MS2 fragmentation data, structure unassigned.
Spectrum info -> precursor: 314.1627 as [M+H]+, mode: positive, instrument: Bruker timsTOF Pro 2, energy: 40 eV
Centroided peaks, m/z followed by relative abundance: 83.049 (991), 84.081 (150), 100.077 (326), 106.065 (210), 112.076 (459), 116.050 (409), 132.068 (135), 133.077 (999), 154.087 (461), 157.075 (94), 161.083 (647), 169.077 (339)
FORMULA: C16H19N5O2
SMILES: C1CC(C(=O)NCCC(=O)Nc2ccccc2-n2ccnn2)C1
